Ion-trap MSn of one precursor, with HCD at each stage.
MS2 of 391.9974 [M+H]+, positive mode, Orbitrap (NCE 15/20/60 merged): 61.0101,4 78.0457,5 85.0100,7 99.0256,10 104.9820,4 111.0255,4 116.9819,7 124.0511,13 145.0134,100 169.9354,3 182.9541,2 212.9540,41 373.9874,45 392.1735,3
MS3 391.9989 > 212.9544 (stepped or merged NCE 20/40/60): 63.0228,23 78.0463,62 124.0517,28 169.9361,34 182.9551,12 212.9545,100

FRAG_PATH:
C14H19BrNO3S2+ -(C6H13NOS2)-> C8H6BrO2+
What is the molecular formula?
C14H18BrNO3S2
What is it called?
2-Bromo-N-[(6-hydroxy-1,4-dithiepan-6-yl)methyl]-5-methoxybenzamide
Report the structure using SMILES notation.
COc1ccc(Br)c(C(=O)NCC2(O)CSCCSC2)c1
